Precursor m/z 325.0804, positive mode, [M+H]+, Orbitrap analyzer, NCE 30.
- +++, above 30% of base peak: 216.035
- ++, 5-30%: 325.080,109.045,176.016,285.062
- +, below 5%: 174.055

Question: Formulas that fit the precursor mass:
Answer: C10H14F6N2OS (+0.1 ppm), C18H13FN2OS (-0.4 ppm), C15H14F2N2O2S (-4.0 ppm); 45 CHNOPSFCl formulas within 5 ppm
Question: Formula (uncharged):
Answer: C18H13FN2OS
Question: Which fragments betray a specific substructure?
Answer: 109.045 = fluorobenzyl
Question: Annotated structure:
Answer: N#CCSc1nccc2c(OCc3ccc(F)cc3)cccc12
